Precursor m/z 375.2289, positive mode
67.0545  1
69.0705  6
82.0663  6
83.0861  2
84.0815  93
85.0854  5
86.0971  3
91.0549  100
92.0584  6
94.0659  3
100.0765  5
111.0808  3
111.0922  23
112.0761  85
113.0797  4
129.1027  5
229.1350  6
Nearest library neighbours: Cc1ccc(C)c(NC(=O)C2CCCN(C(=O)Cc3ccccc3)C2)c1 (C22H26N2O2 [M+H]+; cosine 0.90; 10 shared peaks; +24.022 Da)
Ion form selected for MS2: [M+H]+
Candidate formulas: C19H35FN2S2 (-2.5 ppm), C21H30N2O4 (+2.8 ppm), C11H28F2N8O4 (+3.9 ppm), C22H31FN2S (+6.5 ppm); 41 CHNOPSFCl formulas within 10 ppm
Best-fit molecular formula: C21H30N2O4
Write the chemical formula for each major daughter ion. 229.1350 C14H17N2O+; 129.1027 C6H13N2O+; 112.0761 C6H10NO+; 111.0922 C6H11N2+; 91.0549 C7H7+; 84.0815 C5H10N+; 82.0663 C5H8N+; 69.0705 C5H9+
Characteristic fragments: 91.0549 = benzyl/tropylium; 84.0815 = tetrahydropyridinium (piperidine type)
2D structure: C(C(=O)O)C(CC)(CC)NC(=O)C1CCCN(C(=O)Cc2ccccc2)C1
MS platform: Bruker timsTOF Pro 2
CE: 60 eV
Collision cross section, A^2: 186.7
